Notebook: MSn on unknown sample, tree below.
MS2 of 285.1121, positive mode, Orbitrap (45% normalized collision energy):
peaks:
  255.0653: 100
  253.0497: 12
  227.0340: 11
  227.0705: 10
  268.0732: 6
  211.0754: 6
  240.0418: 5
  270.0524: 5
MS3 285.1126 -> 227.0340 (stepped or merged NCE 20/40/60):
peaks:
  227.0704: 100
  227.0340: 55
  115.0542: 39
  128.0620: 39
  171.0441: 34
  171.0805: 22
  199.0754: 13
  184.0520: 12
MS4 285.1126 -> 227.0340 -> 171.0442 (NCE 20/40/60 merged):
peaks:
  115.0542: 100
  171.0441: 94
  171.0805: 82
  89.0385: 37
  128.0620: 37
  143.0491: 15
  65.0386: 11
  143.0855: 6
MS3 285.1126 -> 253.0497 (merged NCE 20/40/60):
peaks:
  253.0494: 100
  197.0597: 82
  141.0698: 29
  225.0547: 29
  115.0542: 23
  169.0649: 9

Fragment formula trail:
C17H17O4+ -(C4H10)-> C13H7O4+ -(C2O2)-> C11H7O2+
C17H17O4+ -(C2H8)-> C15H9O4+
Ion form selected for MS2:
[M+H]+
Which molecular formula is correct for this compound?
C17H16O4
Exam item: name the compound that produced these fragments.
Furopinnarin
Which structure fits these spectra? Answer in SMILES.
c1(C(C)(C)C=C)c2occc2c(OC)c2ccc(=O)oc12
